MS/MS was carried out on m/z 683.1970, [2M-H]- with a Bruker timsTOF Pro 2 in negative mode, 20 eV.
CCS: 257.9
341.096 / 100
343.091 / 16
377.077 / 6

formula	C18H18N2O3S
fragments	341.096 C18H17N2O3S-
rdbe	11
